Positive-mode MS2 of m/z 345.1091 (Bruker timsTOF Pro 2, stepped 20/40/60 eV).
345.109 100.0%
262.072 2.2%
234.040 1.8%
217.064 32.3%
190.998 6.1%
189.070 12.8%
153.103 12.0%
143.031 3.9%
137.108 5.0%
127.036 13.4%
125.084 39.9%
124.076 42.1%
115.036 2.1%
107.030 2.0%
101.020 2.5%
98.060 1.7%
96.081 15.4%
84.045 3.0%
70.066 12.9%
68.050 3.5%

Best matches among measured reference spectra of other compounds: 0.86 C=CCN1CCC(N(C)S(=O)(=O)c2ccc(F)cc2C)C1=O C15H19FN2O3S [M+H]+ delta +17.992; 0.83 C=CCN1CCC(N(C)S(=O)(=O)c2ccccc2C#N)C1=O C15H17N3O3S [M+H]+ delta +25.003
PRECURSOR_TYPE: [M+H]+
Assigned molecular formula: C15H18F2N2O3S
What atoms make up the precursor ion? C15H19F2N2O3S+
Determine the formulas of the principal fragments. 217.064 C8H13N2O3S+; 127.036 C7H5F2+; 125.084 C7H11NO+; 124.076 C7H10NO+; 96.081 C6H10N+
Elucidated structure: C=CCN1CCC(N(C)S(=O)(=O)c2cc(F)c(C)cc2F)C1=O
Which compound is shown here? 2,5-difluoro-N,4-dimethyl-N-[2-oxo-1-(prop-2-en-1-yl)pyrrolidin-3-yl]benzene-1-sulfonamide
